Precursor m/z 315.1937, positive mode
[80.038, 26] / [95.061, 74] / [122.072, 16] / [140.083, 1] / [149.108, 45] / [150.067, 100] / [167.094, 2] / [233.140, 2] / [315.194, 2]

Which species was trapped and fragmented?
[M+H]+
Possible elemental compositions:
C16H22N6O (+2.9 ppm), C16H30N2S2 (+4.4 ppm), C21H24F2 (+5.8 ppm), C11H28FN4O3P (-6.0 ppm); 23 CHNOPSFCl formulas within 10 ppm
Formula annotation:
C16H22N6O
Which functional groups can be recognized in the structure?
amide; piperidine; pyrazole
Write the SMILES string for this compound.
CN(C)c1cnc(C(=O)N2CCCCC2c2cnn(C)c2)cn1
Instrument:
Bruker timsTOF Pro 2
Collision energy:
20/40/60 eV combined
Collision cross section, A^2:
175.4
